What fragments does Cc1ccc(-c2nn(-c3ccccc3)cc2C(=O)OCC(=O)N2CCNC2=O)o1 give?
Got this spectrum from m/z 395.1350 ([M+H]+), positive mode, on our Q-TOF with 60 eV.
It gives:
251.0823 100 C15H11N2O2+
195.0903 86
104.0502 73
120.0454 57
223.0873 48 C14H11N2O+
77.0395 46 C6H5+
127.0513 31 C5H7N2O2+
181.0771 30 C12H9N2+
148.0401 23
171.0560 20 C10H7N2O+
168.0788 18
209.0712 16 C13H9N2O+
92.0505 16
196.0884 14
208.0637 11 C13H8N2O+
167.0734 11
CCS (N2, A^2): 201.6
